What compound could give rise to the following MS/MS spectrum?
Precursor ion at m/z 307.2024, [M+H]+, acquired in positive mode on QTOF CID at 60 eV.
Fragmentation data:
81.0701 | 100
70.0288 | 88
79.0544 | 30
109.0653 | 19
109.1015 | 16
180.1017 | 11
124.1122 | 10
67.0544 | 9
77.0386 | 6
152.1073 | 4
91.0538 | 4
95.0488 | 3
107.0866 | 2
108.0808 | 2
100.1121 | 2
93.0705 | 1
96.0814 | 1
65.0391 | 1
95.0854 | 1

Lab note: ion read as [M+H]+, so M = 307.2024 - 1.0073 = 306.1951 Da.
14 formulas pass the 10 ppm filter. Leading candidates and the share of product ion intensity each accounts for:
C10H26N8OS +0.3 ppm, 93%
C17H26N2O3 +2.6 ppm, 100%
C11H27N6O2P +5.9 ppm, 97%
C10H23FN8O2 +7.6 ppm, 93%
C12H24F2N6O -9.3 ppm, 93%
Coverage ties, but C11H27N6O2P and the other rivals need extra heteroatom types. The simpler C17H26N2O3 is right (+2.6 ppm; RDBE 6).
Which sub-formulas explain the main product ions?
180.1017 C10H14NO2+, loss of C7H13NO
152.1073 C9H14NO+, loss of C8H13NO2
124.1122 C8H14N+, loss of C9H13NO3
109.0653 C7H9O+, loss of C10H18N2O2
81.0701 C6H9+, loss of C11H18N2O3
79.0544 C6H7+, loss of C11H20N2O3
77.0386 C6H5+, loss of C11H22N2O3
70.0288 C3H4NO+, loss of C14H23NO2
67.0544 C5H7+, loss of C12H20N2O3
Pretty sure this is C=C(C)CN(CC)C(=O)C(C)N1C(=O)C2CCCCC2C1=O - formula checks out as C17H26N2O3.
